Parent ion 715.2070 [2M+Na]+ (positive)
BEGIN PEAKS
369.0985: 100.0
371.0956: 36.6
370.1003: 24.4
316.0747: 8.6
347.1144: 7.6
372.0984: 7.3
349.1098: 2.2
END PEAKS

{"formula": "C18H19ClN2O3", "instrument": "Bruker timsTOF Pro 2", "collision_energy": "20/40/60 eV combined", "ccs": "252.3"}
